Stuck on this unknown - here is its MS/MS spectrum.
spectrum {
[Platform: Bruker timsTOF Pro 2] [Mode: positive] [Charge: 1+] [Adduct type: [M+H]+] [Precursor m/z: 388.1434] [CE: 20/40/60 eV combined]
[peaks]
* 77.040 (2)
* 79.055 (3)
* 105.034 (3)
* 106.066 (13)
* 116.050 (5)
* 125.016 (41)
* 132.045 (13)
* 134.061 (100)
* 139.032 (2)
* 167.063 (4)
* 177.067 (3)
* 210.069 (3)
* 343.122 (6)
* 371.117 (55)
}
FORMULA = C20H22ClN3O3
SMILES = c1(NC(=O)C(=O)NCC(C)(C)c2cccc(Cl)c2)ccccc1CC(N)=O
